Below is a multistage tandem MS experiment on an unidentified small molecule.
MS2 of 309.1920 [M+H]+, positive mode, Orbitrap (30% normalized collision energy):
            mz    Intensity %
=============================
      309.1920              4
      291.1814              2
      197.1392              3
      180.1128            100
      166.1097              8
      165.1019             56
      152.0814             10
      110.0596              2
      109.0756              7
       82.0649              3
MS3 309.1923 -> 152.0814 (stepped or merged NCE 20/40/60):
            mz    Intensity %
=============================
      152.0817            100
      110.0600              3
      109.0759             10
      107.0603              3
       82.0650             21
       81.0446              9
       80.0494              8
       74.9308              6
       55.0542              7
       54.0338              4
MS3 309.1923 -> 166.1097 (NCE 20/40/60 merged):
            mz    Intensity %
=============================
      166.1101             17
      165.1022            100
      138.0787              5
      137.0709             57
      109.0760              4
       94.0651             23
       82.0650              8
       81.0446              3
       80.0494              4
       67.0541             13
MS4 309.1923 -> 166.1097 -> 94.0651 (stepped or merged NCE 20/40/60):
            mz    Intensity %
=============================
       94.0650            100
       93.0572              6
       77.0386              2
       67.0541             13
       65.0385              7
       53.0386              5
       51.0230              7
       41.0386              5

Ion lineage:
C15H25N4O3+ -(C8H15NO2)-> C7H10N3O+
C15H25N4O3+ -(C6H11N2O2)-> C9H14N2O+ -(C3H6NO)-> C6H8N+
formula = C15H24N4O3
smiles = CCNC(=O)N1CCCCC1c1nnc(C2CCOCC2)o1
